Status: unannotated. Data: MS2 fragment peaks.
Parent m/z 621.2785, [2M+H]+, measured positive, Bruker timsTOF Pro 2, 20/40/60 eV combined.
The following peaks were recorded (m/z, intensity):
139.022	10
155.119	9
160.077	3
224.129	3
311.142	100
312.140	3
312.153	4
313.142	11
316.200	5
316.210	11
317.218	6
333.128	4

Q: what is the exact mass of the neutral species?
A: 310.1351
Q: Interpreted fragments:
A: 311.142 C15H23N2O3S+, 155.119 C8H15N2O+, 139.022 C7H7OS+
Q: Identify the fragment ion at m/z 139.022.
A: C7H7OS+
Q: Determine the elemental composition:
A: C15H22N2O3S
Q: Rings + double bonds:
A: 6
Q: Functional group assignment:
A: amide; sulfone; primary amine; benzene ring; pyrrolidine
Q: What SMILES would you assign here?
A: Cc1ccc(S(=O)(=O)CCC(=O)N2CCC(CN)C2)cc1
